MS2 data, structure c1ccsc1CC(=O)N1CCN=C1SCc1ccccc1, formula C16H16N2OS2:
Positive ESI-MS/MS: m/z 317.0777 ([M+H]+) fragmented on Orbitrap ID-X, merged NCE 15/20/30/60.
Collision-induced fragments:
# Strong
91.054 [C7H7+]	193.079 [C10H13N2S+]
# Medium
103.032 [C3H7N2S+]	215.052	317.077 [C16H17N2OS2+]
# Weak
187.057
